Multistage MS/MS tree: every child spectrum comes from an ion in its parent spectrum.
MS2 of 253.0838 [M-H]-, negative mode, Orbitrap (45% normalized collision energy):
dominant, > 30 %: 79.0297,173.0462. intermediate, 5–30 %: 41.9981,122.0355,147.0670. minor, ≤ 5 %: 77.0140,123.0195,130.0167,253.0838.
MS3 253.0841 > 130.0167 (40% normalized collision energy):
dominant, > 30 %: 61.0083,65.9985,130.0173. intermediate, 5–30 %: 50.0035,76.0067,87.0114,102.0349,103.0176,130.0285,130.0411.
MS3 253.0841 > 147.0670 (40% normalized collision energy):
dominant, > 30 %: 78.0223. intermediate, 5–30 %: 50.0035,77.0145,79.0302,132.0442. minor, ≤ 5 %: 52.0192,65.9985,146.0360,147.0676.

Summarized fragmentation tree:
C12H9N6O- -(C5H2N2O)-> C7H7N4-
What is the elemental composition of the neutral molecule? C12H10N6O. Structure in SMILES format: Cc1nc2ccc(NC(=O)c3cncnc3)cn2n1.
